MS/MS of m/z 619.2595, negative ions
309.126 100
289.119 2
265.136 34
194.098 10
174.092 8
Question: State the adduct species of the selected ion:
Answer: [2M-H]-
Question: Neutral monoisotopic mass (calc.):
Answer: 310.1329
Question: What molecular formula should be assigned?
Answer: C15H19FN2O4
Question: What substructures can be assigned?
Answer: carboxylic acid; amide; benzene ring; aryl fluoride
Question: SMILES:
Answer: CC(C)CC(=O)Nc1ccc(C(=O)NC(C)C(=O)O)cc1F
Question: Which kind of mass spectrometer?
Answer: Bruker timsTOF Pro 2
Question: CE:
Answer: 40 eV
Question: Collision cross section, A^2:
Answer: 250.0
